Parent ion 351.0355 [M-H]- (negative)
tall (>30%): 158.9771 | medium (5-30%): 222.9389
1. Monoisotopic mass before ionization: 352.0415
2. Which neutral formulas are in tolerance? C16H11ClF2N2O3 (+0.4 ppm), C13H18Cl2N2O3S (+3.6 ppm), C16H14ClFN2O2S (-5.9 ppm), C9H14F2O12 (-7.3 ppm), C17H18ClO2PS (-7.4 ppm); 148 CHNOPSFCl formulas within 10 ppm
3. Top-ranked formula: C13H18Cl2N2O3S
4. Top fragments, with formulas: 222.9389 C7H5Cl2O2S-; 158.9771 C7H5Cl2-
5. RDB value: 5
6. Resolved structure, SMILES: Clc1cc(Cl)cc(CS(=O)(=O)N(CCCC)CC(N)=O)c1
7. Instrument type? Bruker timsTOF Pro 2
8. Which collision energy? 20 eV
9. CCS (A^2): 186.2
